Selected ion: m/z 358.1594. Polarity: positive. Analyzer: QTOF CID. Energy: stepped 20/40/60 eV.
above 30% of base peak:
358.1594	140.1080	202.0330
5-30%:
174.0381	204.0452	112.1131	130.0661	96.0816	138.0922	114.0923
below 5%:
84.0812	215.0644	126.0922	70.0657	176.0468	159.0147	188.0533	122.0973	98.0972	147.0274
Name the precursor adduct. [M+H]+. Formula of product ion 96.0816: C6H10N+. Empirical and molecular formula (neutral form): C19H23N3O2S. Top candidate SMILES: O=C(NCC1CN2CCCC2CO1)c1csc(-c2ccc(C)cc2)n1.
